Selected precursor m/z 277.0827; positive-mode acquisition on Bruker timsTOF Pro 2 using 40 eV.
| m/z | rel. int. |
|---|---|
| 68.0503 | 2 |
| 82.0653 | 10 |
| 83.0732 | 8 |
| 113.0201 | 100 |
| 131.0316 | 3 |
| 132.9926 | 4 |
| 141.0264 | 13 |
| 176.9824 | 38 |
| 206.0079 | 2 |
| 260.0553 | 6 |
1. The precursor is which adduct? [M+H]+
2. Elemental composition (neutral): C11H14F2N2O2S
3. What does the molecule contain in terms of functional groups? primary amine; sulfonamide; benzene ring; pyrrolidine; aryl fluoride
4. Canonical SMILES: NCC1CCN(S(=O)(=O)c2cc(F)cc(F)c2)C1
